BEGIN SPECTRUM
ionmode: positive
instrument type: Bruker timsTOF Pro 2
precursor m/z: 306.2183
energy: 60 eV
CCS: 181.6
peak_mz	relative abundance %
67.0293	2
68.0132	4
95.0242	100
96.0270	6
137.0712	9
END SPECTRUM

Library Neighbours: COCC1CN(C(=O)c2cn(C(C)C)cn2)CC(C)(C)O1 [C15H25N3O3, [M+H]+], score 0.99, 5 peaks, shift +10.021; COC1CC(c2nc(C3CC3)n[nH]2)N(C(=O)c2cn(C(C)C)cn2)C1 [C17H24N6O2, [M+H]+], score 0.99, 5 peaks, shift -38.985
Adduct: [M+H]+
Neutral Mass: 305.2103
Formula: C17H27N3O2
Precursor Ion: C17H28N3O2+
Smiles: c1c(C(=O)N2CCC(OC3CCCC3)CC2)ncn1C(C)C
